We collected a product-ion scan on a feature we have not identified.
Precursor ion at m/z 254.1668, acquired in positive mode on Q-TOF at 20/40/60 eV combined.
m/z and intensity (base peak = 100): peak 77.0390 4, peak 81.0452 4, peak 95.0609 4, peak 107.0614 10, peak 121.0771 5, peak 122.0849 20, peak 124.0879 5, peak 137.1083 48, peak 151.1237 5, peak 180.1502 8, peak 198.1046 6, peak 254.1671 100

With [M+H]+ as the ion type, we get M = 254.1668 - 1.0073 = 253.1595.
formula_candidates=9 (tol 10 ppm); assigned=C13H20FN3O; error=+1.9 ppm; rdbe=5
Main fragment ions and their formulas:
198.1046 C9H13FN3O+, loss of butene (C4H8)
95.0609 C5H7N2+, loss of C8H14FNO
81.0452 C4H5N2+, loss of C9H16FNO
Structural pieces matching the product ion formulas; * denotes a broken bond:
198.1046 *c1cc2n(n1)CCN(C(=O)CCF)C2
Output: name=1-{2-tert-butyl-4H,5H,6H,7H-pyrazolo[1,5-a]pyrazin-5-yl}-3-fluoropropan-1-one; formula=C13H20FN3O; smiles=CC(C)(C)c1cc2n(n1)CCN(C(=O)CCF)C2
